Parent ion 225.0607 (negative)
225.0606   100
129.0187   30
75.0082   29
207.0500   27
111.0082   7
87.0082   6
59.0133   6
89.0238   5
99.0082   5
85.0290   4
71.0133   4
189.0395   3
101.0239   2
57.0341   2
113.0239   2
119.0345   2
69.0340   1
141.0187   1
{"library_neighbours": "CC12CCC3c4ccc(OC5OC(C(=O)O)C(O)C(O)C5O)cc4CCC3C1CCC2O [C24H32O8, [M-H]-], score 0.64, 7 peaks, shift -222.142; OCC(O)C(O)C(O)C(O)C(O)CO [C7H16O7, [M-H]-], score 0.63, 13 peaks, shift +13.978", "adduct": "[M-H]-", "neutral_mass": "226.0689", "candidate_formulas": "C8H15FO4S (+2.1 ppm), C11H12ClFN2 (+3.0 ppm), C7H14O8 (-3.9 ppm); 7 CHNOPSFCl formulas within 5 ppm", "formula": "C7H14O8", "fragments": "207.0500 C7H11O7-, 129.0187 C5H5O4-, 111.0082 C5H3O3-, 87.0082 C3H3O3-, 75.0082 C2H3O3-", "diagnostic_ions": "59.0133 = acetate or sugar cross-ring ion", "rdbe": "1", "class": "Organooxygen compounds / Carbohydrates and carbohydrate conjugates", "name": "Glucoheptonic acid", "smiles": "O=C(O)C(O)C(O)C(O)C(O)C(O)CO", "instrument": "Orbitrap ID-X", "collision_energy": "NCE 20%"}
